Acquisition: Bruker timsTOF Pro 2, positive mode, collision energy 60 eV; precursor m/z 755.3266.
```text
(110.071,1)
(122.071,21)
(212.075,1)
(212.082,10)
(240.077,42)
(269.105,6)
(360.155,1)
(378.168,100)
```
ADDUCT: [2M+H]+
NEUTRAL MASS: 377.1600
FORMULA: C19H19N7O2
SMILES: Cc1nn(C)c2nc(-c3ccco3)cc(C(=O)NCc3nnc4n3CCC4)c12
